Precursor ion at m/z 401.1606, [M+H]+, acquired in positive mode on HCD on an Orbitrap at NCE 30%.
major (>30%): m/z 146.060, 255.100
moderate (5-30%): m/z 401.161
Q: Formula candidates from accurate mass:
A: C23H20N4O3 (-0.5 ppm), C22H28Cl2F2 (-0.7 ppm), C16H26ClN6O2P (-2.5 ppm); 67 CHNOPSFCl formulas within 5 ppm
Q: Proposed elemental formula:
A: C23H20N4O3
Q: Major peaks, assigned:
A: 146.060 C9H8NO+
Q: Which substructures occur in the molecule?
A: lactam, benzene ring, pyrimidine
Q: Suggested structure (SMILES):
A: CN1C(=O)C(c2c(-c3ccccc3)[nH]c3c2c(=O)n(C)c(=O)n3C)c2ccccc21
